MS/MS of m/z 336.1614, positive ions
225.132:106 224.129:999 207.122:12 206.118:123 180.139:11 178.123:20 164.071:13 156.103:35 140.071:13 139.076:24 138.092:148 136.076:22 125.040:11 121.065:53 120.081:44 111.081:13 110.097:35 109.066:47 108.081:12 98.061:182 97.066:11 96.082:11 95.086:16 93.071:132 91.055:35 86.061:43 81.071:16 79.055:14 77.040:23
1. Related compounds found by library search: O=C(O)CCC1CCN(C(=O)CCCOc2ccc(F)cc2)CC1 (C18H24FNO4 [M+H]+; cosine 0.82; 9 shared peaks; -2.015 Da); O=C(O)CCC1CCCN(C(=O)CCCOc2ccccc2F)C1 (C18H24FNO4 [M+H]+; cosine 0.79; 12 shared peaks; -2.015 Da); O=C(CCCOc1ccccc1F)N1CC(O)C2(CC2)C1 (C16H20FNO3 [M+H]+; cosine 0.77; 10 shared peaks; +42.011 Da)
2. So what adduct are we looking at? [M+H]+
3. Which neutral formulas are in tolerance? C12H26N5O2PS (-1.1 ppm), C18H22FNO4 (+2.5 ppm), C14H27ClN3O2P (+3.5 ppm); 40 CHNOPSFCl formulas within 10 ppm
4. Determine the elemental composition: C18H22FNO4
5. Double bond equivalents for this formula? 8
6. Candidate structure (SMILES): O=C(O)C1CC12CCN(C(=O)CCCOc1cccc(F)c1)CC2
7. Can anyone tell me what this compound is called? 6-[4-(3-fluorophenoxy)butanoyl]-6-azaspiro[2.5]octane-1-carboxylic acid
8. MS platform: Bruker timsTOF Pro 2
9. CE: 40 eV
10. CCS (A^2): 184.2
